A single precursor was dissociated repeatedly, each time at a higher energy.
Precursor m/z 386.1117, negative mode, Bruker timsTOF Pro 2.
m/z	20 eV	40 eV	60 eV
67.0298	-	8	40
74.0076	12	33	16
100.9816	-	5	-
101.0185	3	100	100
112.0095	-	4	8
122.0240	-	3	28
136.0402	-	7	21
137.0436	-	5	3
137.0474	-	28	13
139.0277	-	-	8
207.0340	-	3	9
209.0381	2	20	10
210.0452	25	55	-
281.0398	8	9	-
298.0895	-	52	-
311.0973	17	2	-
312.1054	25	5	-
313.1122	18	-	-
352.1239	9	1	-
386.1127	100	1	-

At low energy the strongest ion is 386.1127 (C18H20N5OS2-), but at high energy 101.0185 (C3H5N2S-) outgrows it.
adduct	[M-H]-
fragments	101.0185 C3H5N2S-, 67.0298 C3H3N2-
formula	C18H21N5OS2
smiles	Cc1cccc(Cc2sc(NC(=O)N(C)Cc3nnc(C)s3)nc2C)c1
